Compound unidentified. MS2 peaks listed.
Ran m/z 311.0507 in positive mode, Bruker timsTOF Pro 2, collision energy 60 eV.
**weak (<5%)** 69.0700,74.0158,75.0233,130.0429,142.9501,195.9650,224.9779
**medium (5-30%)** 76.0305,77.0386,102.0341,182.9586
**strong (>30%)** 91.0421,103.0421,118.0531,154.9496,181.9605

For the [M+H]+ case the neutral comes to 311.0507 - 1.0073 = 310.0434 Da.
Allowing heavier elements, C12H15BrN4O fits at +1.6 ppm (RDBE 7).
Consistent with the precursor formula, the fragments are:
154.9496 C6H4Br+, loss of C6H12N4O
77.0386 C6H5+, loss of C6H11BrN4O; phenyl
76.0305 C6H4+, loss of C6H12BrN4O
75.0233 C6H3+, loss of C6H13BrN4O
Assign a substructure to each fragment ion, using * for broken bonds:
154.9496 *c1ccc(Br)cc1
77.0386 *c1ccc(*)cc1
76.0305 *c1ccc(*)cc1
75.0233 *c1ccc(*)cc1
Hence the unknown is CC(C)(O)CCn1nnc(-c2ccc(Br)cc2)n1, corresponding to C12H15BrN4O.
